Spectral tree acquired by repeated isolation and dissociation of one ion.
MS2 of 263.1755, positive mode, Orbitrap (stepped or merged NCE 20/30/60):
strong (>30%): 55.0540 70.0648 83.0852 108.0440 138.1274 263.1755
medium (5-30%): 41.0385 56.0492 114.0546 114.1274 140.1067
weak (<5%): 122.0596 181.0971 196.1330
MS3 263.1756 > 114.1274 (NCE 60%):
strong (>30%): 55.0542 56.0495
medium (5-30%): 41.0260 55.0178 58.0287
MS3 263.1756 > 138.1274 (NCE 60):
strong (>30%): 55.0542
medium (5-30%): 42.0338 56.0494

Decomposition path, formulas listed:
C15H23N2O2+ -(C8H7NO2)-> C7H16N+
C15H23N2O2+ -(C6H7NO2)-> C9H16N+
{"adduct": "[M+H]+", "formula": "C15H22N2O2", "smiles": "CN(CC1CCCC1)C(=O)Cc1cc(C2CC2)no1"}
